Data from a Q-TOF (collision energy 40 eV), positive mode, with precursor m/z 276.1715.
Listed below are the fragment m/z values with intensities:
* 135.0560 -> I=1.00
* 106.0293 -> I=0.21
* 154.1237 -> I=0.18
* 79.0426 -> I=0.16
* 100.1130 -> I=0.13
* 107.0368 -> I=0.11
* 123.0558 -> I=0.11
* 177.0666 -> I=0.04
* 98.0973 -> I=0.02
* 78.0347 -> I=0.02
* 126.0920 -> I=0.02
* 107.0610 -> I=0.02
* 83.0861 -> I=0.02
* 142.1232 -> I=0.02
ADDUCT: [M+H]+
NEUTRAL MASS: 275.1634
PRECURSOR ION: C15H22N3O2+
FRAGMENTS: 154.1237 C9H16NO+; 135.0560 C7H7N2O+; 106.0293 C6H4NO+; 100.1130 C6H14N+; 79.0426 C5H5N+
FORMULA: C15H21N3O2
RDBE: 7
GROUPS: amide; pyridine; pyrrolidine
SMILES: CC1(C)CCN(C(=O)CCNC(=O)c2ccncc2)C1
